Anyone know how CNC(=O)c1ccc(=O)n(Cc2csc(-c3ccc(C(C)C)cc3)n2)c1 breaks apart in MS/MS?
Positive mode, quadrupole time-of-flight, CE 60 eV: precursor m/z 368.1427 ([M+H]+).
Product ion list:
LARGE (over 30%):
70.9952 146.0972
MEDIUM (5 to 30%):
130.0655 131.0732 147.0269 201.0610 [C12H11NS+] 216.0851 [C13H14NS+]
CCS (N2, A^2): 197.1
